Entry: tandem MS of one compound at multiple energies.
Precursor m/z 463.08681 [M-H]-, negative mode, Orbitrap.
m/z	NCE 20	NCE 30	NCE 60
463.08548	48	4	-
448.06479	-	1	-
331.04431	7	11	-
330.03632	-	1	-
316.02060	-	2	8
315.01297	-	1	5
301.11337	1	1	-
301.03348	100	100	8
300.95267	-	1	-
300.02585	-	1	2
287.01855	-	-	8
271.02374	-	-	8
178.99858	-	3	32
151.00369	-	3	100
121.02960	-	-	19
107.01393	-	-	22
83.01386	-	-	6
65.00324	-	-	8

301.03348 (C15H9O7-) dominates at low energy and 151.00369 (C7H3O4-) at high energy.
Formula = C21H20O12
Class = Phenylpropanoids and polyketides > Flavonoids > Flavonoid glycosides
Smiles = C(O)C1OC(Oc2cc(-c3oc4cc(O)cc(O)c4c(=O)c3O)ccc2O)C(O)C(O)C1O
Name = quercetin-3'-glucoside
Reported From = Gossypium hirsutum, Gossypium arboreum
